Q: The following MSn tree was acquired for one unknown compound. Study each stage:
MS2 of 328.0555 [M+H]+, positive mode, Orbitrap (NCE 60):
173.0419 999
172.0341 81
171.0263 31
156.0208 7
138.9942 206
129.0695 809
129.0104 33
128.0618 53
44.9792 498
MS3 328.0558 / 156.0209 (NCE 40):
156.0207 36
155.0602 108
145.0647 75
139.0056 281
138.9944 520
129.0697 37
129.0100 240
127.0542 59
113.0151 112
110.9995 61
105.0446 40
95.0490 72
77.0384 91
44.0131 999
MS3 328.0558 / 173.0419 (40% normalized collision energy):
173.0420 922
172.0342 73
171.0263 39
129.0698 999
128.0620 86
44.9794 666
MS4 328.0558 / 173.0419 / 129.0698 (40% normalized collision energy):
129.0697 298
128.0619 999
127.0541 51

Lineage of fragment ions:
C18H15ClNOS+, minus C11H8S gives C7H7ClNO+
C18H15ClNOS+, minus C7H6ClNO gives C11H9S+, minus CS gives C10H9+
{"formula": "C18H14ClNOS", "smiles": "c1ccc(C(=O)NCc2ccccc2-c2ccsc2)cc1Cl"}
